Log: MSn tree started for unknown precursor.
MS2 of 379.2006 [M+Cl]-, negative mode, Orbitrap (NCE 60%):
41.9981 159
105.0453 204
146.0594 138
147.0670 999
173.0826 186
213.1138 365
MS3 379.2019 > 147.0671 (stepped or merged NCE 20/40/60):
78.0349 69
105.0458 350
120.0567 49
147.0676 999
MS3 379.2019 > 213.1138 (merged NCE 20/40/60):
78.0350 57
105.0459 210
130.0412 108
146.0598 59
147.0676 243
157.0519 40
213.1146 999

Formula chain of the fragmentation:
C18H28ClN6O- -(C11H21ClN2O)-> C7H7N4-
C18H28ClN6O- -(C6H15ClN2O)-> C12H13N4-
Give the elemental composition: C18H28N6O
Please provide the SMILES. CCN(CC)CC(=O)NCC1CC(Nc2ncnc3cc(C)[nH]c23)C1
